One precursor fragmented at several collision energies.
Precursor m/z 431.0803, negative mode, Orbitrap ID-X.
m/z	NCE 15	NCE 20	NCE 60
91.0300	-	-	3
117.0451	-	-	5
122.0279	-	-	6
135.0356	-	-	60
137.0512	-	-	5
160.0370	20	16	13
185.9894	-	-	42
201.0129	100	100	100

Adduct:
[M-H]-
Proposed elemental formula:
C17H16F4N4O3S
Proposed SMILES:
CN1c2ccc(F)cc2N(CCNC(=O)Nc2ccccc2C(F)(F)F)S1(=O)=O
